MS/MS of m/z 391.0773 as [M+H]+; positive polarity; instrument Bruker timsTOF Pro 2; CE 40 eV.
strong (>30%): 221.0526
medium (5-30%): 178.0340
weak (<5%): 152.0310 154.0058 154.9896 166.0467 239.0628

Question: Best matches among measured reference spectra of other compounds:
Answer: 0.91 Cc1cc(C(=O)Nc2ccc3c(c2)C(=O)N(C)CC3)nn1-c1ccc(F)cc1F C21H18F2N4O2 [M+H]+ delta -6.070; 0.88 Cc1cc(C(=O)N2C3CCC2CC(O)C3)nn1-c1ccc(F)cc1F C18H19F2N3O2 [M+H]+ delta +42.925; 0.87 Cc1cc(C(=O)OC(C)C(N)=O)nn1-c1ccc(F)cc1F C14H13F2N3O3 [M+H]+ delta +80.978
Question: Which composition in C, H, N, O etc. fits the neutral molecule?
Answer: C18H13ClF2N4O2
Question: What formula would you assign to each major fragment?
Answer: 178.0340 C9H4F2N2+
Question: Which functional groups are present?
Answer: amide; benzene ring; pyrazole; aryl fluoride; aryl chloride
Question: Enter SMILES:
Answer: n1c(C(=O)Nc2ccc(C(N)=O)c(Cl)c2)cc(C)n1-c1ccc(F)cc1F
